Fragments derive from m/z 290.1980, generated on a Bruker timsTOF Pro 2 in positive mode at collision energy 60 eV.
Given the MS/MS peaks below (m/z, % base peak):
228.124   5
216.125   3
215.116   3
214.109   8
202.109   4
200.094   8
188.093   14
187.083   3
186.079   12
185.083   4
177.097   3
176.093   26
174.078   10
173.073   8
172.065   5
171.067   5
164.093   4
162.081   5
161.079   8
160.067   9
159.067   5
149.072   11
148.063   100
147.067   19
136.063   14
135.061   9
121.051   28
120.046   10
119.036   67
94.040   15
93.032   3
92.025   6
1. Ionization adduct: [M+H]+
2. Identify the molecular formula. C15H23N5O
3. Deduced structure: CCn1cnc2c(N3CCC(OC)C(C)(C)C3)ncnc21
